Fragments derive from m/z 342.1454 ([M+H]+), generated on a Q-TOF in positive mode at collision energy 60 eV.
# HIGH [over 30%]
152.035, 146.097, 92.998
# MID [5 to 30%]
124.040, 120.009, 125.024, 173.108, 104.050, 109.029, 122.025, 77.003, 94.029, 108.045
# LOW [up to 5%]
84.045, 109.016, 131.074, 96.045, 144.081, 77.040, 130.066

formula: C18H19N3O4
groups: amide; lactam; methoxy; benzene ring; pyridine
smiles: COc1cc(=O)[nH]cc1C(=O)NC1CCCN(c2ccccc2)C1=O
